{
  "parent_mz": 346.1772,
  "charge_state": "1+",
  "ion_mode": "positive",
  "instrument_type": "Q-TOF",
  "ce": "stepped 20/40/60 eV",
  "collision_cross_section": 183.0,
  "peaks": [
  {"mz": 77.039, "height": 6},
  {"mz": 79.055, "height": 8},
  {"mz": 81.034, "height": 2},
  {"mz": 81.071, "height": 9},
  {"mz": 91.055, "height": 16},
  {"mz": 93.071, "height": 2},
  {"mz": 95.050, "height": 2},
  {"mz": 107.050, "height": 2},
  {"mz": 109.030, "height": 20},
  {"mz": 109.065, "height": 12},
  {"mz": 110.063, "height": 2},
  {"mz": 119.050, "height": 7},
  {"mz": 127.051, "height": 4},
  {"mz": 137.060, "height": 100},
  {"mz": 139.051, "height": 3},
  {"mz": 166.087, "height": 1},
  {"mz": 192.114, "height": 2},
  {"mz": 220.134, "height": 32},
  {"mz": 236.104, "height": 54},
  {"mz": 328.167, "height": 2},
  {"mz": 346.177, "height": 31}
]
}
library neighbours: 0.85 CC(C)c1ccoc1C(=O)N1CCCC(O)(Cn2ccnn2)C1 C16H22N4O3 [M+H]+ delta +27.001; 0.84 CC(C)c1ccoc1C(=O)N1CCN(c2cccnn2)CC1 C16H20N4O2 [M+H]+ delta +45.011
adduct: [M+H]+
formula: C18H23N3O4
smiles: Cc1c(C(=O)O)cnn1C1CCN(C(=O)c2occc2C(C)C)CC1
